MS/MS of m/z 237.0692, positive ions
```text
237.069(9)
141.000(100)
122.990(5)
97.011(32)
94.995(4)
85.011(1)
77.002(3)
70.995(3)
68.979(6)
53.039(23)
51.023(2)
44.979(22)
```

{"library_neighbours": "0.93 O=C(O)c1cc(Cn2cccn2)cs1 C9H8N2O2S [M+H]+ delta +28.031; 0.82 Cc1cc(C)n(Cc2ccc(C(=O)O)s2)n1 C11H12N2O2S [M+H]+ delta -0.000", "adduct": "[M+H]+", "formula": "C11H12N2O2S", "fragments": "141.000 C6H5O2S+, 122.990 C6H3OS+, 97.011 C5H5S+, 94.995 C5H3S+", "smiles": "Cc1cc(C)n(Cc2csc(C(=O)O)c2)n1", "instrument": "Orbitrap ID-X, MSn scans merged into one pseudo-MS2", "collision_energy": "stepped or merged NCE 20/30/40/60"}
